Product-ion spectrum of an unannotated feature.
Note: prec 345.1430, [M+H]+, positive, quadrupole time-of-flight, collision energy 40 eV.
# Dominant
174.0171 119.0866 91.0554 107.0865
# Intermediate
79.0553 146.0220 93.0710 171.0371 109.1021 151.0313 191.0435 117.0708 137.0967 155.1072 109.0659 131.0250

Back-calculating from [M+H]+, 345.1430 - 1.0073 yields a neutral mass of 344.1357 Da.
Formula: C16H19F3N2O3, +2.8 ppm, RDBE 7 (one of 72 candidates at 10 ppm).
Annotated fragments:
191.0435 C7H6F3N2O+, loss of C9H14O2
174.0171 C7H3F3NO+, loss of C9H17NO2
155.1072 C9H15O2+, loss of C7H5F3N2O
146.0220 C6H3F3N+, loss of C10H17NO3
109.1021 C8H13+, loss of C8H7F3N2O3
Substructure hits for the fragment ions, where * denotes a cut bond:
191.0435 *NC(=O)c1cccnc1C(F)(F)F
174.0171 *C(=O)c1cccnc1C(F)(F)F
155.1072 *CC12CCCC(CO)(CO1)C2
146.0220 *c1cccnc1C(F)(F)F
Annotation: O=C(NCC12CCCC(CO)(CO1)C2)c1cccnc1C(F)(F)F, C16H19F3N2O3
